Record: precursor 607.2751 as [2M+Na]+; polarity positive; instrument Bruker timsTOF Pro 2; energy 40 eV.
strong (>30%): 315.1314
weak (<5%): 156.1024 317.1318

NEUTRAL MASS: 292.1423
FORMULA: C15H20N2O4
SMILES: CCOC(=O)C1CCCN(C(=O)c2cc(C3CC3)on2)C1
NAME: ethyl 1-(5-cyclopropyl-1,2-oxazole-3-carbonyl)piperidine-3-carboxylate
